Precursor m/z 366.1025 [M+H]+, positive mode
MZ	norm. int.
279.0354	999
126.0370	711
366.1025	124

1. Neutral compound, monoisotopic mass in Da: 365.0965
2. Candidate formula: C17H20ClN3O2S
3. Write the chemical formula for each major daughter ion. 279.0354 C13H12ClN2OS+; 126.0370 C6H8NS+
4. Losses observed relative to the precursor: C4H9NO (morpholine) to 279.0354
5. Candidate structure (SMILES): O=C(NCC(c1cccs1)N1CCOCC1)Nc1cccc(Cl)c1
6. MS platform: Orbitrap ID-X
7. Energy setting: NCE 20%
